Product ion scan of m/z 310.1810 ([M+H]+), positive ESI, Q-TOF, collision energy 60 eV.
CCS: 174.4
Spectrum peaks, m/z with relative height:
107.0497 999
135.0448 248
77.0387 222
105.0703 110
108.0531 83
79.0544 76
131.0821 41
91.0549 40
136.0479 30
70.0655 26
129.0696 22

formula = C20H23NO2
smiles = c1cc(C)ccc1CC1CCCN1Cc1ccc(C(=O)O)cc1
